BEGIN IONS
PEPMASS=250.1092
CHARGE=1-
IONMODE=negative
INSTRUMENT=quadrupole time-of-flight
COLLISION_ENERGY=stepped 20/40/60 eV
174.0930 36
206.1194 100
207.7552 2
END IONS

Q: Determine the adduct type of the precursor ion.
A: [M-H]-
Q: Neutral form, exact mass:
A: 251.1158
Q: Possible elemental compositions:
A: C13H17NO4 (+2.9 ppm), C8H18ClN5O2 (+6.3 ppm), C11H14FN5O (-7.0 ppm); 10 CHNOPSFCl formulas within 10 ppm
Q: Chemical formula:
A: C13H17NO4
Q: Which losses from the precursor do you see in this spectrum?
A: CO2 (carbon dioxide) to 206.1194
Q: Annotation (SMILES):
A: CCC(OC)C(=O)Nc1ccccc1CC(=O)O
